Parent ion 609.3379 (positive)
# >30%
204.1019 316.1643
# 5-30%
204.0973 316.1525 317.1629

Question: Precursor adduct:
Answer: [2M+Na]+
Question: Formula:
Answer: C15H23N3O3
Question: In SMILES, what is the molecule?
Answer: Cc1noc(C)c1NC(=O)NC1CCOC2(CCCC2)C1
Question: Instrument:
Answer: Bruker timsTOF Pro 2
Question: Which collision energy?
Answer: 40 eV
Question: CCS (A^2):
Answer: 256.9
